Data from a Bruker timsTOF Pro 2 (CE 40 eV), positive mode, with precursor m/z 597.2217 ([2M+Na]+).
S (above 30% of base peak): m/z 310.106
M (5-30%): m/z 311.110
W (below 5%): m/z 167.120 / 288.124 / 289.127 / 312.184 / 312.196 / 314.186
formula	C16H17NO4
fragments	310.106 C16H17NNaO4+
